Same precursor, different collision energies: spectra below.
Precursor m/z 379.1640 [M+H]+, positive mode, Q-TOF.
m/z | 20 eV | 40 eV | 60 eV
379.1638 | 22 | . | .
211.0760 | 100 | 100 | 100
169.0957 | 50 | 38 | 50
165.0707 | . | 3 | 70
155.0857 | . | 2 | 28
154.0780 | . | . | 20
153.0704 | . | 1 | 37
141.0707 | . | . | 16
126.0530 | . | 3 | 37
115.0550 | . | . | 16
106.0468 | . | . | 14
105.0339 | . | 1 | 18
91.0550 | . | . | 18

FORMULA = C20H21F3N2O2
SMILES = N1(CC(F)(F)F)CCN(C(=O)c2cc(Cc3ccccc3)ccc2O)CC1
